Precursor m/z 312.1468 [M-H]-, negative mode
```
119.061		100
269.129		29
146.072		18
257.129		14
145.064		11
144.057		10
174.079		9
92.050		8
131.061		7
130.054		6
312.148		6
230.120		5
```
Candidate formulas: C16H19N5O2 (+0.6 ppm), C16H27NOS2 (+2.1 ppm), C13H23ClF3N3 (+2.6 ppm), C14H24N3O3P (-4.6 ppm); 25 CHNOPSFCl formulas within 10 ppm. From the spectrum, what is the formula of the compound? C16H19N5O2. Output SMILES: O=C(Nc1ccc(Cc2nnn[nH]2)cc1)C1CC12CCOCC2. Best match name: N-{4-[(1H-1,2,3,4-tetrazol-5-yl)methyl]phenyl}-6-oxaspiro[2.5]octane-1-carboxamide. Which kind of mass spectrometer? Bruker timsTOF Pro 2. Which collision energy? 40 eV. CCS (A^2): 183.3.
